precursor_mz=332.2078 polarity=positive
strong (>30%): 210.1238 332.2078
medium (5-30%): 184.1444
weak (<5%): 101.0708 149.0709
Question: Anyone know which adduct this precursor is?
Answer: [M+H]+
Question: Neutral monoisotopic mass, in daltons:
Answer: 331.2008
Question: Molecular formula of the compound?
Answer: C17H25N5O2
Question: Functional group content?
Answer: urea; pyridine; piperidine
Question: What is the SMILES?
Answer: Cc1ncccc1CNC(=O)N1CCC(N2CCCNC2=O)CC1
Question: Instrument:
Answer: Orbitrap ID-X
Question: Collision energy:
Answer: 20% (normalized)
